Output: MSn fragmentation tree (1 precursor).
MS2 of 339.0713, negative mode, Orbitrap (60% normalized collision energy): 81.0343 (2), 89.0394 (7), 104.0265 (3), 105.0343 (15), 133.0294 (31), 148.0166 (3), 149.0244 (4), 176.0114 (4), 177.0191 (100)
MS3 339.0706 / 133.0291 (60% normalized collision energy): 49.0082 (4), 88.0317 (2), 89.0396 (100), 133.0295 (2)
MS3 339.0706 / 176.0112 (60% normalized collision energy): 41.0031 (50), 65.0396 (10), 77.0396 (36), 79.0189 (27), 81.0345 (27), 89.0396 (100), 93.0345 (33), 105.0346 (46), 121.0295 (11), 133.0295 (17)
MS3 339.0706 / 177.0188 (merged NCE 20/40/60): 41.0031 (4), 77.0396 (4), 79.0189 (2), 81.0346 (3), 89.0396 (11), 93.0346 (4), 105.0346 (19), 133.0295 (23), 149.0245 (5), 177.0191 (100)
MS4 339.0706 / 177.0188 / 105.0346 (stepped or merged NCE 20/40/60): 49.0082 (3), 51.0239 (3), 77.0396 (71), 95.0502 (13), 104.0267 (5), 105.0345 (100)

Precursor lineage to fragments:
C15H15O9-, minus C7H10O7 gives C8H5O2-
C15H15O9-, minus C6H11O5 gives C9H4O4-
C15H15O9-, minus C6H10O5 gives C9H5O4-
{"adduct": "[M-H]-", "formula": "C15H16O9", "class": "Coumarins and derivatives / Coumarin glycosides", "name": "Esculin", "smiles": "O=c1ccc2cc(OC3OC(CO)C(O)C(O)C3O)c(O)cc2o1", "reported_from": "Fraxinus ornus, Fraxinus longicuspis, Taraxacum officinale, Olea europaea and others"}
